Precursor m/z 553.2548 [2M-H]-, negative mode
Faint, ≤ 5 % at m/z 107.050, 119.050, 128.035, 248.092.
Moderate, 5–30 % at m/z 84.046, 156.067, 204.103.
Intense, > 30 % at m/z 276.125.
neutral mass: 277.1314
formula: C15H19NO4
fragments: 276.125 C15H18NO4-; 248.092 C13H14NO4-; 204.103 C12H14NO2-; 128.035 C5H6NO3-; 84.046 C4H6NO-
smiles: CCOc1cc(C)ccc1CNC(=O)C1CC1C(=O)O
instrument: Bruker timsTOF Pro 2
collision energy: stepped 20/40/60 eV
ccs: 227.6
